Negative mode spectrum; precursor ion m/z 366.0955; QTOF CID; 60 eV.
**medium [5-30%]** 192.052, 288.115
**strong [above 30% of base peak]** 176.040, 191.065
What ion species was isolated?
[M-H]-
Exact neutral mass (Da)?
367.1024
Best-fit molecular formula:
C16H21N3O3S2
Identify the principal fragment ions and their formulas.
288.115 C15H18N3OS-, 191.065 C10H11N2S-, 176.040 C6H10NO3S-
Report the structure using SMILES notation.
CC(C)c1nc2ccc(NC(=O)C3CCCN3S(C)(=O)=O)cc2s1
Identify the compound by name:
1-methanesulfonyl-N-[2-(propan-2-yl)-1,3-benzothiazol-6-yl]pyrrolidine-2-carboxamide
